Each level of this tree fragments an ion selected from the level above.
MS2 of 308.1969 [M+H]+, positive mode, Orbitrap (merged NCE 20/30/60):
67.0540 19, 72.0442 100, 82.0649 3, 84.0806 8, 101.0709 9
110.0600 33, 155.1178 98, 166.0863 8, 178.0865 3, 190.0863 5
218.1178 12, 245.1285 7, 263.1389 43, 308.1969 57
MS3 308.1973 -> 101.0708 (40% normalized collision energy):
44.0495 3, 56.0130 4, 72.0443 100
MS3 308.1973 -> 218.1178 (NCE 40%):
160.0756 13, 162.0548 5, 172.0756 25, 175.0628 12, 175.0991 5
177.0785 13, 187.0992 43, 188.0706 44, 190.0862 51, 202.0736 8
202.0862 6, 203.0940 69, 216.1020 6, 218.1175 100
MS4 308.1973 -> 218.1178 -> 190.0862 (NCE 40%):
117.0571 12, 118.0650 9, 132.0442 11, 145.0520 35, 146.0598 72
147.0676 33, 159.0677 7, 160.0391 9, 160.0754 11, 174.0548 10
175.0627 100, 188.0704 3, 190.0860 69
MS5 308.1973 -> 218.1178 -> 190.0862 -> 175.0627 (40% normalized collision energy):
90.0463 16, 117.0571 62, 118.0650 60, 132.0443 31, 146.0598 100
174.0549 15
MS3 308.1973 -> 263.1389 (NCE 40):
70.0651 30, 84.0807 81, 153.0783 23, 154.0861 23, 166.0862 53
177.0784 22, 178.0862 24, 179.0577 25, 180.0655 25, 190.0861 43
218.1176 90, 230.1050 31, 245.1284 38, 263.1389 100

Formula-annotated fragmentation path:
C16H26N3O3+ -(C12H17NO2)-> C4H9N2O+
C16H26N3O3+ -(C3H10N2O)-> C13H16NO2+ -(C2H4)-> C11H12NO2+ -(CH3)-> C10H9NO2+
C16H26N3O3+ -(C2H7N)-> C14H19N2O3+
1. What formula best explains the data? C16H25N3O3
2. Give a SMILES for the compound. COc1cc(NC2CCCN(C(=O)N(C)C)C2)cc(OC)c1
